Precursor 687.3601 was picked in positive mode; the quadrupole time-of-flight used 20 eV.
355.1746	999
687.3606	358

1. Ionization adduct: [2M+Na]+
2. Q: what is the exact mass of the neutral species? 332.1848
3. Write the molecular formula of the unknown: C17H24N4O3
4. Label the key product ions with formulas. 355.1746 C17H24N4NaO3+
